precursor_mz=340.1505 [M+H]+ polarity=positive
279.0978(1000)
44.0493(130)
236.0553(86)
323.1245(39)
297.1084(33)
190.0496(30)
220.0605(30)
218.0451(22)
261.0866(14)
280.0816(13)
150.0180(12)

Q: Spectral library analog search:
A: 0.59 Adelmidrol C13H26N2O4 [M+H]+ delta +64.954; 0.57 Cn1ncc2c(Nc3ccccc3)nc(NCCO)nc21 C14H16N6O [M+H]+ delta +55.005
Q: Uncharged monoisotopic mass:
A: 339.1430
Q: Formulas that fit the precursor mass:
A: C15H21N3O6 (+0.6 ppm), C16H19F6N (+3.1 ppm), C16H17N7O2 (-3.4 ppm), C18H20F3NO2 (-4.1 ppm); 25 CHNOPSFCl formulas within 5 ppm
Q: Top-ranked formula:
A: C15H21N3O6
Q: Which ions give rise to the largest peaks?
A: 323.1245 C15H19N2O6+; 279.0978 C13H15N2O5+; 190.0496 C10H8NO3+; 44.0493 C2H6N+
Q: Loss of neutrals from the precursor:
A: H3N (ammonia) to 323.1245
Q: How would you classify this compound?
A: Benzene and substituted derivatives / Benzoic acids and derivatives
Q: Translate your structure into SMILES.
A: O=C(NCCO)c1cc(C(=O)NCCO)cc(C(=O)NCCO)c1
Q: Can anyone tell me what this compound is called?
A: LM 22A4
Q: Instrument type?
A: Orbitrap ID-X
Q: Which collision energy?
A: NCE 30
